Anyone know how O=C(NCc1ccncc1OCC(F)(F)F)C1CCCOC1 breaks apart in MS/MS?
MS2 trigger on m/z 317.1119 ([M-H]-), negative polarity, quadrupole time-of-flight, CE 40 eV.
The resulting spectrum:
117.0451 5 C7H5N2-
119.0242 17 C6H3N2O-
121.0210 7
121.0396 6 C6H5N2O-
122.0603 8 C7H8NO-
127.0292 8 C8H3N2-
136.0196 13
144.0320 6 C8H4N2O-
145.0400 31 C8H5N2O-
147.0360 100
152.0711 77
163.0308 29 C8H4FN2O-
CCS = 179.8
